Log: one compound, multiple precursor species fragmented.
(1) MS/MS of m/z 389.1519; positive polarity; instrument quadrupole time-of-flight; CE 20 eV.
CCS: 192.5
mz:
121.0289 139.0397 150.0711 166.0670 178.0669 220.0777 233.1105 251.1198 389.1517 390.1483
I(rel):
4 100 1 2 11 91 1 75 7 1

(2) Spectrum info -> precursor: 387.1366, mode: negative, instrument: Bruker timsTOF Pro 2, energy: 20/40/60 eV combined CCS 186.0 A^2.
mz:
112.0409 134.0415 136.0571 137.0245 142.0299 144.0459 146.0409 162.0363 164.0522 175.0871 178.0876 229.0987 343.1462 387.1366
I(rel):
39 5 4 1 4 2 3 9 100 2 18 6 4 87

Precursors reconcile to 388.1446 from 389.1519 as [M+H]+, 388.1439 from 387.1366 as [M-H]-.
{"formula": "C20H21FN2O5", "fragments": "from the [M+H]+ precursor, 251.1198 C13H16FN2O2+, 220.0777 C12H11FNO2+, 178.0669 C10H9FNO+, 121.0289 C7H5O2+", "smiles": "Cc1oc(CN(C)C(=O)CCN2C(=O)CCc3cc(F)ccc32)cc1C(=O)O"}
